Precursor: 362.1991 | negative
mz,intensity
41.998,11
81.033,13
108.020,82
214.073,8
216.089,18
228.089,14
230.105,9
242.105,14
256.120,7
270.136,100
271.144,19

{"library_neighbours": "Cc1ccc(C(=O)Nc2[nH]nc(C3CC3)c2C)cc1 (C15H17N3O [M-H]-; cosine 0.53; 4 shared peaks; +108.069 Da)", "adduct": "[M-H]-", "formula": "C21H25N5O", "fragments": "271.144 C14H17N5O-; 270.136 C14H16N5O-; 108.020 C4H2N3O-", "neutral_losses": "C7H8 (toluene) to 270.136", "smiles": "Cn1cc(C(=O)Nc2cnn(Cc3ccccc3)c2)c(C2CCCCC2)n1", "instrument": "Orbitrap ID-X", "collision_energy": "NCE 60%"}
